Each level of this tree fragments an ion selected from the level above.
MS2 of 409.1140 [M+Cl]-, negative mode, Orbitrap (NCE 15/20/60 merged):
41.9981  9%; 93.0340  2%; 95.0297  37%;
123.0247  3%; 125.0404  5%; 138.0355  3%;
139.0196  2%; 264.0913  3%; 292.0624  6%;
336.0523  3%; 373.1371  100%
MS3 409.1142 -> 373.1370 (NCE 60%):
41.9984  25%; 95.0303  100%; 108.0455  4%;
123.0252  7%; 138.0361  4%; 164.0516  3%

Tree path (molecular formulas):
C20H20ClF2N2O3- -(ClH)-> C20H19F2N2O3-
{"formula": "C20H20F2N2O3", "smiles": "C1CCN(C(=O)c2ccc(F)cc2)CC1C(=O)NOCc1ccc(F)cc1"}
